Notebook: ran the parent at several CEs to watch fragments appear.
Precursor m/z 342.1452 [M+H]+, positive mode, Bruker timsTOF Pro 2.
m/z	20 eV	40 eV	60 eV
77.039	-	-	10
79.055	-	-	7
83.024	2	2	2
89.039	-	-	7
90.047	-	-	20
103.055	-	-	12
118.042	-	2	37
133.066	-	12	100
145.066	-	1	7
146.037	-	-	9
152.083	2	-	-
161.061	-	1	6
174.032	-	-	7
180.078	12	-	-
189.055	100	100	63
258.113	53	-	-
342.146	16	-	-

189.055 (C11H9O3+) dominates at low energy and 133.066 (C9H9O+) at high energy.
Which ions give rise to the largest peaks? 258.113 C15H16NO3+, 189.055 C11H9O3+, 180.078 C8H10N3O2+, 133.066 C9H9O+, 118.042 C6H4N3+, 103.055 C8H7+
State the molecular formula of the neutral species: C18H19N3O4
Elucidated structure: COc1ccc2oc(C(=O)N3CCCC3c3nc(C)no3)c(C)c2c1
Which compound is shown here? 5-[1-(5-methoxy-3-methyl-1-benzofuran-2-carbonyl)pyrrolidin-2-yl]-3-methyl-1,2,4-oxadiazole
